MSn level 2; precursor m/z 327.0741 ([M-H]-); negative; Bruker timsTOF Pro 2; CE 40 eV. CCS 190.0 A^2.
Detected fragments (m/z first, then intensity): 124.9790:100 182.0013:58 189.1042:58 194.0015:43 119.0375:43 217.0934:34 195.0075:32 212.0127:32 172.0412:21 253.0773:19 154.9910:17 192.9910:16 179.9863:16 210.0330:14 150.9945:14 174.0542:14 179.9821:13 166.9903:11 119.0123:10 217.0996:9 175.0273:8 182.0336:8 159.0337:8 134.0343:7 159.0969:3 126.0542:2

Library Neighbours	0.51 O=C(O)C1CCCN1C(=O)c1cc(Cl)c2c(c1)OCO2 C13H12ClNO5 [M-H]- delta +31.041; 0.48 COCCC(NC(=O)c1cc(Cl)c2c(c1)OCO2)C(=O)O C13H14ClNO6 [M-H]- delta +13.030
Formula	C14H17ClN2O5
Fragments	189.1042 C11H13N2O-, 182.0013 C8H5ClNO2-, 124.9790 C6H2ClO-
Smiles	C(=O)(O)CN(CCN(C)C)C(=O)c1cc(Cl)c2c(c1)OCO2
